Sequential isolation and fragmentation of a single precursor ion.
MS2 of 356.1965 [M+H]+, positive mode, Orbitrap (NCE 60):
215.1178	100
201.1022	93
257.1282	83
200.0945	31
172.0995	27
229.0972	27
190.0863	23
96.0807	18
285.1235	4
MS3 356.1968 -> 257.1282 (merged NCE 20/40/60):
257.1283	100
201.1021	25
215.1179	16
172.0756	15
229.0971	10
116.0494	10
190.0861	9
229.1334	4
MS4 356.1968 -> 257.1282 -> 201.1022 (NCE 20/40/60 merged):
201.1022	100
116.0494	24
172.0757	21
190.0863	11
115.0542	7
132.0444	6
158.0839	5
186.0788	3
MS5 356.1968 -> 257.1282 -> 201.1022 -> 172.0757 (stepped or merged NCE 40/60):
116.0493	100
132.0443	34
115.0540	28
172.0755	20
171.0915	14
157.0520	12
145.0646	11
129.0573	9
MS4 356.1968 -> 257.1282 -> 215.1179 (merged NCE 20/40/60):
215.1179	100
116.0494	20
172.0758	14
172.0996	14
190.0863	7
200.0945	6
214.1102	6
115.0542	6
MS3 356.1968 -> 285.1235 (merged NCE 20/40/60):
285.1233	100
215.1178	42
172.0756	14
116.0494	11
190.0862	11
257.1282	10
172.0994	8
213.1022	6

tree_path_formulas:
C20H26N3O3+ -(C5H9NO)-> C15H17N2O2+ -(C3H4O)-> C12H13N2O+ -(CH3N)-> C11H10NO+
C20H26N3O3+ -(C5H9NO)-> C15H17N2O2+ -(C2H2O)-> C13H15N2O+
C20H26N3O3+ -(C4H9N)-> C16H17N2O3+
Question: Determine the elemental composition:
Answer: C20H25N3O3
Question: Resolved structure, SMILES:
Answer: COc1ccc2c(C)cc(N3CCOC(C(=O)N4CCCC4)C3)nc2c1
